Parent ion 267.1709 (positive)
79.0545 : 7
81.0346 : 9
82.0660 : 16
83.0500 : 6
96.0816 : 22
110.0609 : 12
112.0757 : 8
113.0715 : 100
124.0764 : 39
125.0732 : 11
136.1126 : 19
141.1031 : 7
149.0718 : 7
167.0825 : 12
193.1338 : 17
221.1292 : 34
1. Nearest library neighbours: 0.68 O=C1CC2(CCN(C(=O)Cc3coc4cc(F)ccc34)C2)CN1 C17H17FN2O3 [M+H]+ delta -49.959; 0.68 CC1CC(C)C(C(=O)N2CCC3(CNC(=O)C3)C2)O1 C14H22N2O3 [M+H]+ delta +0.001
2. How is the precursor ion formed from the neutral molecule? [M+H]+
3. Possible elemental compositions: C14H22N2O3 (+2.2 ppm), C12H24F2N2S (+3.0 ppm), C8H23N6O2P (+6.1 ppm); 12 CHNOPSFCl formulas within 10 ppm
4. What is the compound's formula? C14H22N2O3
5. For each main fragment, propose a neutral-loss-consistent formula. 221.1292 C12H17N2O2+; 136.1126 C9H14N+; 124.0764 C7H10NO+; 113.0715 C5H9N2O+; 96.0816 C6H10N+
6. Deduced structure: C1CN(C(=O)C2CC(OCC)C2)CC12CNC(=O)C2
7. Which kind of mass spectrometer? Bruker timsTOF Pro 2
8. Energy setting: 40 eV
9. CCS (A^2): 168.1
